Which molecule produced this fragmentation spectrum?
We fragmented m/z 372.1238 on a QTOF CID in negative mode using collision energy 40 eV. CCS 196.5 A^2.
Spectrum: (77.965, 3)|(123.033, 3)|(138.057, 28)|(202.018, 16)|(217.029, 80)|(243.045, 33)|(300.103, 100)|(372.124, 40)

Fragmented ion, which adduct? [M-H]-
Formula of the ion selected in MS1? C15H22N3O6S-
Neutral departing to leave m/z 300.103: C3H4O2
Give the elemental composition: C15H23N3O6S
Which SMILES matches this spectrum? CCOC(=O)N1CCC(NS(=O)(=O)c2cc(C(=O)OC)n(C)c2)CC1
